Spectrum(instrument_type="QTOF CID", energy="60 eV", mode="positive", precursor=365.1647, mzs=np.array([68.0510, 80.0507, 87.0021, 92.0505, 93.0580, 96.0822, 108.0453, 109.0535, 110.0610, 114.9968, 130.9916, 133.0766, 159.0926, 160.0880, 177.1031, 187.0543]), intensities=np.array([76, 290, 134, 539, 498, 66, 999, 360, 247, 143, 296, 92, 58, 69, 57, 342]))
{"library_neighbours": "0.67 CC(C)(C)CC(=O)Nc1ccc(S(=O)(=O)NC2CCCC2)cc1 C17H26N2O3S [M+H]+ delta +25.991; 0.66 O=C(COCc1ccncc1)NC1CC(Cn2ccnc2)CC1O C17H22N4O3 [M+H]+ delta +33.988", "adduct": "[M+H]+", "candidate_formulas": "C17H21F5N2O (+0.1 ppm), C17H22ClFN6 (-1.2 ppm), C17H24N4O3S (+1.4 ppm), C12H22F2N8OS (-8.5 ppm), C14H25F5N2OS (-9.2 ppm); 78 CHNOPSFCl formulas within 10 ppm", "formula": "C17H24N4O3S", "precursor_ion": "C17H25N4O3S+", "groups": "sulfonamide, pyridine, pyrrolidine, imidazole", "smiles": "CC(C)Cn1cnc(S(=O)(=O)N2CCC(OCc3ccncc3)C2)c1"}
